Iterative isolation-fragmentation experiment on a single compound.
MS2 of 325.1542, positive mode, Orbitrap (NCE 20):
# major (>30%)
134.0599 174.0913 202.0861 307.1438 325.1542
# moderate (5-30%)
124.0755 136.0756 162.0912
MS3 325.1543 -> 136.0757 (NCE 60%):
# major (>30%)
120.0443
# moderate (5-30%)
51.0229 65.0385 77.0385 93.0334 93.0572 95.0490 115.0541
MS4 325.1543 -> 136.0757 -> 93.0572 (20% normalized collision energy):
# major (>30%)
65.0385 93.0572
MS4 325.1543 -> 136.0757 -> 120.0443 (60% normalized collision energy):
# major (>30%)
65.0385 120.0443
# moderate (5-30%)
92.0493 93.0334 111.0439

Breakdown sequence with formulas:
C19H21N2O3+ -(C11H11NO2)-> C8H10NO+ -(C2H3O)-> C6H7N+
C19H21N2O3+ -(C11H11NO2)-> C8H10NO+ -(CH4)-> C7H6NO+
1. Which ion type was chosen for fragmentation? [M+H]+
2. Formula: C19H20N2O3
3. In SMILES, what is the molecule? COc1ccccc1NC1C=CC(=O)C1Nc1ccccc1OC
